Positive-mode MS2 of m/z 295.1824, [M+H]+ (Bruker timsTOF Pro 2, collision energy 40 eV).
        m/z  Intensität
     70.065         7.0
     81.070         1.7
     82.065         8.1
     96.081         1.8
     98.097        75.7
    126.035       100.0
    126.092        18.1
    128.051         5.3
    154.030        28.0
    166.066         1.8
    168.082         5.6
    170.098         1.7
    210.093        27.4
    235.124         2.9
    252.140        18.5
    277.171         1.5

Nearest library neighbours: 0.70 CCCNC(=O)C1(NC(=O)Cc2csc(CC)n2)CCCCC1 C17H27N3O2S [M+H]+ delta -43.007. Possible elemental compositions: C17H27O2P (+0.9 ppm), C16H23FN2O2 (+2.6 ppm), C11H24ClFN6 (+5.5 ppm), C9H20F2N8O (+7.9 ppm), C13H27FN2O2S (-8.9 ppm); 14 CHNOPSFCl formulas within 10 ppm. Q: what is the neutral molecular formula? C16H23FN2O2. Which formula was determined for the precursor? C16H24FN2O2+. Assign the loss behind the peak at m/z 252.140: C2H5N. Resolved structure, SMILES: C1(C)NCCCC1C(=O)Nc1ccc(OC(C)C)cc1F. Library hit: (2R,3R)-N-[2-fluoro-4-(propan-2-yloxy)phenyl]-2-methylpiperidine-3-carboxamide.
